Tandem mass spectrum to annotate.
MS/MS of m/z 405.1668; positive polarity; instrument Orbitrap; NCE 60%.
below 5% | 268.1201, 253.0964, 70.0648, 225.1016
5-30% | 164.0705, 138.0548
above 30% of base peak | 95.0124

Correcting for [M+H]+, the parent compound comes out at 405.1668 - 1.0073 = 404.1595 Da.
Only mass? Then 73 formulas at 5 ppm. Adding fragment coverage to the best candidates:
C21H20N6O3 -0.4 ppm, 100%
C21H28N2O2S2 +0.8 ppm, 100%
C13H24N8O5S +1.2 ppm, 100%
Fragment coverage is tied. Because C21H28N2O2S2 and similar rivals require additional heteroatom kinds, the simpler C21H20N6O3 is chosen (-0.4 ppm; RDBE 15).
Annotated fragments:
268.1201 C14H14N5O+, loss of C7H7NO2
164.0705 C9H10NO2+, loss of C12H11N5O
138.0548 C7H8NO2+, loss of C14H13N5O
95.0124 C5H3O2+, loss of C16H18N6O
Structural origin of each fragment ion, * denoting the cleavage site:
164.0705 *CCN(CC*)C(=O)c1ccco1
95.0124 *C(=O)c1ccco1
Formula C21H20N6O3 - structure c1ccoc1C(=O)N1CCN(c2ncnc3c2cnn3-c2ccc(OC)cc2)CC1.
